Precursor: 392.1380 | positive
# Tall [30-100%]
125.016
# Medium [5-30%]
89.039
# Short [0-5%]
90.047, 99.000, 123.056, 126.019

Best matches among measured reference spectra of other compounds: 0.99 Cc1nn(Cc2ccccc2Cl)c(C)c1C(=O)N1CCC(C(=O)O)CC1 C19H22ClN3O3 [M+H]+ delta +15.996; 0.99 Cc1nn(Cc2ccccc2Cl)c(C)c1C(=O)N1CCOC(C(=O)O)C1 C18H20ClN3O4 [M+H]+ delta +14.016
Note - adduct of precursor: [M+H]+
Q: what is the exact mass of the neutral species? 391.1299
Candidate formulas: C19H22ClN3O4 (+2.1 ppm), C15H15F2N9O2 (-2.4 ppm), C11H27Cl2N7O2S (-4.3 ppm), C12H25NO13 (-4.8 ppm), C13H29NO8S2 (-7.0 ppm); 124 CHNOPSFCl formulas within 10 ppm
Provide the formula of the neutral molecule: C19H22ClN3O4
Indicative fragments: 125.016 = chlorobenzyl
What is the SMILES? Cc1nn(Cc2ccccc2Cl)c(C)c1C(=O)N1CCOC(CC(=O)O)C1
What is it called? 2-(4-{1-[(2-chlorophenyl)methyl]-3,5-dimethyl-1H-pyrazole-4-carbonyl}morpholin-2-yl)acetic acid
Instrument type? Bruker timsTOF Pro 2
Energy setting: 60 eV
Collision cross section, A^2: 264.2
